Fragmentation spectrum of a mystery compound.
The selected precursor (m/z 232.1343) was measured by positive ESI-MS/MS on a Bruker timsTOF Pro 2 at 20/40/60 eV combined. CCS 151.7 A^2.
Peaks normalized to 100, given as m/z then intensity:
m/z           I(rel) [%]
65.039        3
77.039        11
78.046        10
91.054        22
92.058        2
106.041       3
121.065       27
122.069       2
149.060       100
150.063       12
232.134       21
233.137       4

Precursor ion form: [M+H-H2O]+. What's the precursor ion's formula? C14H18NO2+. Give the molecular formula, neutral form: C14H19NO3. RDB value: 6. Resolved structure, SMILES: COc1ccc(C(=O)NCC2(CO)CC2)c(C)c1.
